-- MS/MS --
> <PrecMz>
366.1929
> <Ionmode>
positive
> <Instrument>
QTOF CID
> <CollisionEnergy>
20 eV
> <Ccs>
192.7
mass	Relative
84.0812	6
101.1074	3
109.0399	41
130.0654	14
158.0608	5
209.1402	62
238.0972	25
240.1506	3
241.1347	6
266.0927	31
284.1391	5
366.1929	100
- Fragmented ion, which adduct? [M+H]+
- Can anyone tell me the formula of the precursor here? C20H24N5O2+
- Assign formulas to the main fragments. 241.1347 C15H17N2O+; 238.0972 C14H12N3O+; 209.1402 C10H17N4O+; 130.0654 C9H8N+; 109.0399 C5H5N2O+
- Lost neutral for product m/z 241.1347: C5H7N3O
- Assigned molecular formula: C20H23N5O2
- What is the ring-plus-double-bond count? 12
- Functional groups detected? amide, benzene ring, indole, piperidine, pyrazole
- Annotation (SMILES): Cn1cc(C(=O)NC2CCN(C(=O)Cc3c[nH]c4ccccc34)CC2)cn1
